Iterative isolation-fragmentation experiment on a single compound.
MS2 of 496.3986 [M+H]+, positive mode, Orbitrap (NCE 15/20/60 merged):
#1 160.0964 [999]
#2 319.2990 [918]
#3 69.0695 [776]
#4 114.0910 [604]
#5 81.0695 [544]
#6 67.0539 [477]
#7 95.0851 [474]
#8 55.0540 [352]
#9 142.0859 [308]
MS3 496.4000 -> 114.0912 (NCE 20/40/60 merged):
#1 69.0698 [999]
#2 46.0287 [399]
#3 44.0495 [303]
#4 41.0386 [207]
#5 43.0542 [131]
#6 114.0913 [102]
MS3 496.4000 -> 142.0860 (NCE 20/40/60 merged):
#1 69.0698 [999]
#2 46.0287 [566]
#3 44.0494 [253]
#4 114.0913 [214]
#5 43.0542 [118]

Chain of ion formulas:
C29H54NO5+ -(C23H42O4)-> C6H12NO+
C29H54NO5+ -(C22H42O3)-> C7H12NO2+
- Formula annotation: C29H53NO5
- Class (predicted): Carboxylic acids and derivatives / Amino acids, peptides, and analogues
- Structure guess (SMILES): CCCCCCCCCCCC(CC1OC(=O)C1CCCCCC)OC(=O)C(CC(C)C)NC=O
- What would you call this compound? orlistat
